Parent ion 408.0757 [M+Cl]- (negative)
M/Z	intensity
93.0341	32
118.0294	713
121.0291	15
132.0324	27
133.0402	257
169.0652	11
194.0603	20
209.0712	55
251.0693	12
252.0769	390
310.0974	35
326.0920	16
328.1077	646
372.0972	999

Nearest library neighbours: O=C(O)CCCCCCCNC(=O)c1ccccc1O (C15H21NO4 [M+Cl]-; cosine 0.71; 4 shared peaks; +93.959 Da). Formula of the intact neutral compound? C21H15N3O4. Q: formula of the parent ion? C21H15ClN3O4-. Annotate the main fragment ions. 372.0972 C21H14N3O4-, 328.1077 C20H14N3O2-, 310.0974 C20H12N3O-, 252.0769 C14H10N3O2-, 93.0341 C6H5O-. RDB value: 16. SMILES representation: O=C(O)c1ccc(-n2nc(-c3ccccc3O)nc2-c2ccccc2O)cc1. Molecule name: Deferasirox. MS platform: Orbitrap ID-X, MSn scans merged into one pseudo-MS2. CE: merged NCE 15/20/40/60.
